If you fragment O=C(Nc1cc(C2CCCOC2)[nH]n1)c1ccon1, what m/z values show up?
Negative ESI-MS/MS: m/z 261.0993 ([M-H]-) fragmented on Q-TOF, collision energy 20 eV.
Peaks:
m/z intensidade
68.015 100
143.037 3
148.041 3
162.066 2
170.077 6
176.088 3
185.085 9
192.078 20
193.082 11
201.078 5
261.101 7
Ion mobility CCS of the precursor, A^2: 163.1
